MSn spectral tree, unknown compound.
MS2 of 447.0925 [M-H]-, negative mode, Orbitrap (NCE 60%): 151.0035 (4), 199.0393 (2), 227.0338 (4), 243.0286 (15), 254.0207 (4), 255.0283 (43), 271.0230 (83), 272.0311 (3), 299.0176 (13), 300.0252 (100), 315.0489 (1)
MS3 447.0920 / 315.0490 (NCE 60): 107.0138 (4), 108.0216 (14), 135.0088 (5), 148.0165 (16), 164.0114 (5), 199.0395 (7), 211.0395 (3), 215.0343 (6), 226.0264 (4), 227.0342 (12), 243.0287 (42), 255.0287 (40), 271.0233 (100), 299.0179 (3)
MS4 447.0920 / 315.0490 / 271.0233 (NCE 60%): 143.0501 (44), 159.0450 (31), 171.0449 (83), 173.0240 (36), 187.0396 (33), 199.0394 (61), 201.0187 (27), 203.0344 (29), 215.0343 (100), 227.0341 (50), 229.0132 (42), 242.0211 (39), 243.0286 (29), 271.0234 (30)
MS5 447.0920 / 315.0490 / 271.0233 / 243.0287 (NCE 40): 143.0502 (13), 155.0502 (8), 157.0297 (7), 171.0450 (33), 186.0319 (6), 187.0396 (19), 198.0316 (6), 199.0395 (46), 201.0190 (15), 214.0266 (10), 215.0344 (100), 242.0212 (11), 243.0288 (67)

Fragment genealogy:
C21H19O11-, minus C5H8O4 gives C16H11O7-, minus C2H4O gives C14H7O6-, minus CO gives C13H7O5-
Formula	C21H20O11
Np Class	Shikimates and Phenylpropanoids; Flavonoids
Smiles	COc1c(-c2ccc(O)c(OC3OCC(O)C(O)C3O)c2)oc2cc(O)cc(O)c2c1=O
Name	Quercetin 3-methyl ether 3'-xyloside
